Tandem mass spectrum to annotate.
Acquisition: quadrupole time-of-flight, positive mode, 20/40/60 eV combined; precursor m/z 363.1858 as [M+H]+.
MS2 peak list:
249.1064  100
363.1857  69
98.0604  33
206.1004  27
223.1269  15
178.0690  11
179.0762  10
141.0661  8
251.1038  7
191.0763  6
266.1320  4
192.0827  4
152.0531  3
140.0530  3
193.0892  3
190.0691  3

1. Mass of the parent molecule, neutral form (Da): 362.1776
2. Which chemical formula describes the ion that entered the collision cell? C18H27N4O2S+
3. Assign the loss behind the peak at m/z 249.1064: C5H10N2O
4. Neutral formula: C18H26N4O2S
5. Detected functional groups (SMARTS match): lactam; urea; piperidine; thiazole
6. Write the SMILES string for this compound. CN1CC(NC(=O)N2CCC(c3nc4c(s3)CCCC4)CC2)CC1=O
